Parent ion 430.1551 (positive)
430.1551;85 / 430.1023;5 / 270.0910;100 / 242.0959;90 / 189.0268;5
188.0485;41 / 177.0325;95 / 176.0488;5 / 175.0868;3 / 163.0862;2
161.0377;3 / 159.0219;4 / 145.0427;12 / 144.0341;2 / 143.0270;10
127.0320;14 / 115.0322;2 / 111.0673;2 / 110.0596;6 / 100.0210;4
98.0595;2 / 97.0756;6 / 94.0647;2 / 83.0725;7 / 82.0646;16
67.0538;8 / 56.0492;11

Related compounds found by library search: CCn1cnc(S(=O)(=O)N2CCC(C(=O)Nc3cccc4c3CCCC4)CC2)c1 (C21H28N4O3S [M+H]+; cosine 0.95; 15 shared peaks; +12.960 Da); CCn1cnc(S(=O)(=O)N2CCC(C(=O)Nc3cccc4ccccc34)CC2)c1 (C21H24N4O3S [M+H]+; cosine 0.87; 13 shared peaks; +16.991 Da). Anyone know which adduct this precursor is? [M+H]+. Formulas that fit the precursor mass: C25H23ClF3N (+1.7 ppm), C20H23N5O4S (+1.7 ppm), C12H27F3N3O8P (-2.2 ppm), C15H24ClN9O2S (+3.7 ppm); 93 CHNOPSFCl formulas within 5 ppm. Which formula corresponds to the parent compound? C20H23N5O4S. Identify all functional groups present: amide; sulfonamide; benzene ring; piperidine; imidazole. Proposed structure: CCn1cnc(S(=O)(=O)N2CCC(C(=O)Nc3cccc(-c4ccno4)c3)CC2)c1. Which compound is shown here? 1-[(1-ETHYL-1H-IMIDAZOL-4-YL)SULFONYL]-N-[3-(1,2-OXAZOL-5-YL)PHENYL]PIPERIDINE-4-CARBOXAMIDE. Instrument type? Orbitrap ID-X. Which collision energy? merged NCE 20/30/60.
